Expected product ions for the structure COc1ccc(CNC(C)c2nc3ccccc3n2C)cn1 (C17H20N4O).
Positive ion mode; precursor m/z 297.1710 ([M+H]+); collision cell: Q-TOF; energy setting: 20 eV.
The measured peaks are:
moz 133.0767 | h 1.00 | assignment C8H9N2+
moz 159.0923 | h 0.93 | assignment C10H11N2+
moz 122.0604 | h 0.46 | assignment C7H8NO+
moz 297.1714 | h 0.11 | assignment C17H21N4O+
moz 165.1028 | h 0.10 | assignment C9H13N2O+
moz 254.1291 | h 0.03
